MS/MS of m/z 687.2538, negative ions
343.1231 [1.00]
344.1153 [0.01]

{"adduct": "[2M-H]-", "formula": "C17H20N4O2S", "instrument": "Bruker timsTOF Pro 2", "collision_energy": "20 eV", "ccs": "285.7"}
